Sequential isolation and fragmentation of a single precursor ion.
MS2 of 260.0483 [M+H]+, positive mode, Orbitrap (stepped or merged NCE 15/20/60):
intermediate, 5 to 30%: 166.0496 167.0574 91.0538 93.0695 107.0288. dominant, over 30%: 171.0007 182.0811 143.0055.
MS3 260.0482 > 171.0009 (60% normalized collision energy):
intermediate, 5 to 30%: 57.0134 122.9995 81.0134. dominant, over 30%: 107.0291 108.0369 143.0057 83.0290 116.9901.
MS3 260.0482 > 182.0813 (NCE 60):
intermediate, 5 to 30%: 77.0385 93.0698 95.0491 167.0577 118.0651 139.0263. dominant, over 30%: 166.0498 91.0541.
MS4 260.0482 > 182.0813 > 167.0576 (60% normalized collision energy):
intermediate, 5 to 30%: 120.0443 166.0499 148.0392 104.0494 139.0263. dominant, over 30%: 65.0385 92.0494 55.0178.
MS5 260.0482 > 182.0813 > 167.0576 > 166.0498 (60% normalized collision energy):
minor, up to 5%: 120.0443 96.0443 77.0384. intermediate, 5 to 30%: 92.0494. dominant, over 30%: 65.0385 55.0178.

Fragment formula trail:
C11H12ClFNO3+ -(C3H7NO2)-> C8H5ClFO+
{"formula": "C11H11ClFNO3", "smiles": "Cc1cc(C(=O)NC(C)C(=O)O)c(Cl)cc1F"}
